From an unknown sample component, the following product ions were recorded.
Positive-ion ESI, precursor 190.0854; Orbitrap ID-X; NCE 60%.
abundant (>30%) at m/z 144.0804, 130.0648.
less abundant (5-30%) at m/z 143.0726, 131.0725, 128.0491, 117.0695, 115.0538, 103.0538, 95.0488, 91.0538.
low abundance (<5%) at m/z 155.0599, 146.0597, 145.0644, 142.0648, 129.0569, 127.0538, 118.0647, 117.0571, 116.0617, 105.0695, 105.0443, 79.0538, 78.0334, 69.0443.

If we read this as [M+H]+, the neutral should be 190.0854 - 1.0073 = 189.0781 Da.
3 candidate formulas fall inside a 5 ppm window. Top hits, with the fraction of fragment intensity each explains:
C6H12ClN5 0.0 ppm, 1%
C6H11F4NO +2.4 ppm, 0%
C11H11NO2 -4.5 ppm, 98%
No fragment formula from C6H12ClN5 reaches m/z 130.0648, yet C11H11NO2 explains it as C9H8N+.
Going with C11H11NO2 here - most fragments fit it, -4.5 ppm off, RDBE 7.
Fragment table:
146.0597 C9H8NO+, loss of C2H4O
144.0804 C10H10N+, loss of formic acid (or H2O + CO) (CH2O2)
143.0726 C10H9N+, loss of CH3O2
131.0725 C9H9N+, loss of C2H3O2
130.0648 C9H8N+, loss of acetic acid (C2H4O2)
128.0491 C9H6N+, loss of C2H6O2
115.0538 C9H7+, loss of C2H5NO2
The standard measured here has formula C11H11NO2 and structure C(=O)(O)Cn1c(C)cc2ccccc21.
